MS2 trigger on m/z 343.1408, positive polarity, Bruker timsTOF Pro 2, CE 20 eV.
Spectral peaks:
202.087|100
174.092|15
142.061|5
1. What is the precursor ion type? [M+H]+
2. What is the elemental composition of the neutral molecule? C17H18N4O4
3. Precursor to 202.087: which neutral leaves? C5H7N3O2
4. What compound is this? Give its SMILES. O=C(O)Cn1ccc(NC(=O)CCC2Cc3ccccc3NC2=O)n1
